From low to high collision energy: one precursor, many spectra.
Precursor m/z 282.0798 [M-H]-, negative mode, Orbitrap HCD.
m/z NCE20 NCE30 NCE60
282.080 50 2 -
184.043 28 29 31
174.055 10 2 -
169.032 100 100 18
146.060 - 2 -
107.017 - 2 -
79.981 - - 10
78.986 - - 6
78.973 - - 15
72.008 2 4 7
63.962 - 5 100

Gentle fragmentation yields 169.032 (C8H9O2S-) as the main ion, while stronger fragmentation makes 63.962 (O2S-) the main ion.
- Assign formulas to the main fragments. 184.043 C8H10NO2S-; 169.032 C8H9O2S-; 78.973 HNO2S-; 63.962 O2S-
- What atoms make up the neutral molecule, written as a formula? C13H17NO4S
- What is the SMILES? C=CCC(NS(=O)(=O)c1ccccc1CC)C(=O)O
